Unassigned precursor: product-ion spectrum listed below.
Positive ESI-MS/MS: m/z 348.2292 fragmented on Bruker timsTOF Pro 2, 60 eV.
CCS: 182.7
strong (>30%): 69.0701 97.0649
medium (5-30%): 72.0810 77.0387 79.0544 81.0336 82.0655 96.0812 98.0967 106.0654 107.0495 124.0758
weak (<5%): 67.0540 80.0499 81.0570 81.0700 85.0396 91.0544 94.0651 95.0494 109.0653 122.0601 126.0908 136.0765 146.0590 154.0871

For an [M+H]+ ion, the uncharged species has mass 348.2292 - 1.0073 = 347.2219 Da.
Accurate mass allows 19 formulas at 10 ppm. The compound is C19H29N3O3 (+3.0 ppm, 7 rings plus double bonds).
Consistent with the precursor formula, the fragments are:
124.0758 C7H10NO+, loss of C12H20N2O2
107.0495 C7H7O+, loss of C12H23N3O2
106.0654 C7H8N+, loss of C12H22N2O3
98.0967 C6H12N+, loss of C13H18N2O3
97.0649 C6H9O+, loss of C13H21N3O2
82.0655 C5H8N+, loss of C14H22N2O3
79.0544 C6H7+, loss of C13H23N3O3
72.0810 C4H10N+, loss of C15H20N2O3
69.0701 C5H9+, loss of C14H21N3O3
Substructure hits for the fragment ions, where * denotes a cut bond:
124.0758 *CNC(=O)C1CCCC1
107.0495 *CC(*)c1ccc(C)o1
98.0967 *CC(*)N1CCCC1
97.0649 *C(=O)C1CCCC1
Pretty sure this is 2-(cyclopentylformamido)-N-[2-(5-methylfuran-2-yl)-2-(pyrrolidin-1-yl)ethyl]acetamide, C19H29N3O3, SMILES c1(C)ccc(C(CNC(=O)CNC(=O)C2CCCC2)N2CCCC2)o1.
